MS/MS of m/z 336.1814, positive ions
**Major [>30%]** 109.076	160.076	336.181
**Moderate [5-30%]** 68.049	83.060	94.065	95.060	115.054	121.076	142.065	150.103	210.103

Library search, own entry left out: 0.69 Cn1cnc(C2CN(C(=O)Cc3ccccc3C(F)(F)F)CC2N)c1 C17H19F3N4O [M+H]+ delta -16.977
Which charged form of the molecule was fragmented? [M+H]+
Which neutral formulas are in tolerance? C19H21N5O (-1.5 ppm), C11H23ClFN9 (-2.3 ppm), C16H30FNOS2 (-3.5 ppm); 12 CHNOPSFCl formulas within 5 ppm
Which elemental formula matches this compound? C19H21N5O
Which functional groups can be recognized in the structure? amide; primary amine; benzene ring; pyridine; pyrrolidine; imidazole
Structure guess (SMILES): Cc1cc(C(=O)N2CC(N)C(c3cn(C)cn3)C2)nc2ccccc12
Compound: rac-(3R,4S)-4-(1-methyl-1H-imidazol-4-yl)-1-(4-methylquinoline-2-carbonyl)pyrrolidin-3-amine
Which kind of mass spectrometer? Orbitrap ID-X
Which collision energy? merged NCE 20/45/60
